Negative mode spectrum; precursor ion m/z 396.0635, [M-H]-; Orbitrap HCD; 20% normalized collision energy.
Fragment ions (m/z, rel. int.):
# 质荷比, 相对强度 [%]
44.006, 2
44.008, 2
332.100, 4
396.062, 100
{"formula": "C17H14F3N3O3S", "smiles": "COc1ccc(-c2cc(C(F)F)nn2-c2ccc(S(N)(=O)=O)cc2)cc1F", "name": "Deracoxib"}
